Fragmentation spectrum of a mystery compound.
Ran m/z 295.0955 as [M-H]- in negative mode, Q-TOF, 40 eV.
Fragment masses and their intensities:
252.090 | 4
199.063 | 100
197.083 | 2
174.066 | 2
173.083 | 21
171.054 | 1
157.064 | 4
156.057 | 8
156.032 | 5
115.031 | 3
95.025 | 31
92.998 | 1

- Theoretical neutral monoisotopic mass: 296.1022
- Ion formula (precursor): C14H11N6O2-
- Assigned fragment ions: 199.063 C10H7N4O-, 173.083 C9H9N4-, 95.025 C4H3N2O-
- Assignment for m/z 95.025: C4H3N2O-
- Which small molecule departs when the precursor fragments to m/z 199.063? C4H4N2O
- Identify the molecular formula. C14H12N6O2
- double_bond_equivalents: 12
- What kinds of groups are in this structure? amide; benzene ring
- Structure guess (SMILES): c1c(NC(=O)c2ccc(=O)[nH]n2)cccc1-c1n[nH]c(C)n1
